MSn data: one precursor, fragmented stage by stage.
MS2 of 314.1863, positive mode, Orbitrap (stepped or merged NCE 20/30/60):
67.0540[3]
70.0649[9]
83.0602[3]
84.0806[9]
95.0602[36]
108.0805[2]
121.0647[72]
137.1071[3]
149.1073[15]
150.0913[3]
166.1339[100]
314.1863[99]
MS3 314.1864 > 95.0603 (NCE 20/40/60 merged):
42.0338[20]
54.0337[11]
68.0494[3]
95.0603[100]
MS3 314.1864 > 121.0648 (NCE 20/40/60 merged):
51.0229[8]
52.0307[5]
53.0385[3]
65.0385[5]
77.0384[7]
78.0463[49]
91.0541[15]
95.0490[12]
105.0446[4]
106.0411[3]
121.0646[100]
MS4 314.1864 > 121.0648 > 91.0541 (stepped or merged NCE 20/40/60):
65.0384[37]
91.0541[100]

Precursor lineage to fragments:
C18H24N3O2+ -(C13H17NO2)-> C5H7N2+
C18H24N3O2+ -(C10H15N3O)-> C8H9O+ -(CH2O)-> C7H7+
ADDUCT: [M+H]+
FORMULA: C18H23N3O2
SMILES: COc1ccc(CC(=O)N2CCCC(c3cnn(C)c3)C2)cc1
